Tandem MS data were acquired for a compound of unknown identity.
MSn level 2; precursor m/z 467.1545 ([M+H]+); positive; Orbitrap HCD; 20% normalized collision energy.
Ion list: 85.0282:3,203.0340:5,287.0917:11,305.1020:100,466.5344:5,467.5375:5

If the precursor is [M+H]+, then M = 467.1545 - 1.0073 = 466.1472 Da.
Tolerance 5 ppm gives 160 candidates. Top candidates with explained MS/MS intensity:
C16H19FN10O6 -0.2 ppm, 96%
C22H26O11 -0.6 ppm, 96%
C18H22F4N4O6 -0.7 ppm, 96%
Fragment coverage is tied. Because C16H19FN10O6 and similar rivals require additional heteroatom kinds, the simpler C22H26O11 is chosen (-0.6 ppm; RDBE 10).
Going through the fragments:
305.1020 C16H17O6+, loss of an anhydrohexose (C6H10O5)
287.0917 C16H15O5+, loss of a hexose (C6H12O6)
203.0340 C11H7O4+, loss of C11H20O7
85.0282 C4H5O2+, loss of C18H22O9
Annotation: CC(C)(OC1OC(CO)C(O)C(O)C1O)C(O)COc1c2ccoc2cc2oc(=O)ccc12, C22H26O11
Assigned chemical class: Coumarins and derivatives / Furanocoumarins
